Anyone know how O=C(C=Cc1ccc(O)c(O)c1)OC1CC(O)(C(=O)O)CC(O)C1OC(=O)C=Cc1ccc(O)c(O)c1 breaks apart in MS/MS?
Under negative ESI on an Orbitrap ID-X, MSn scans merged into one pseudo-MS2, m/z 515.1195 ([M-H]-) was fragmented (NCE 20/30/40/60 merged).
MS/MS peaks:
# Intense
173.0454	353.0867	135.0451	93.0345	179.0349
# Moderate
191.0559	515.1182	134.0373	67.0188	111.0450	43.0188
# Faint
85.0294	137.0242	71.0137	89.0396	59.0136
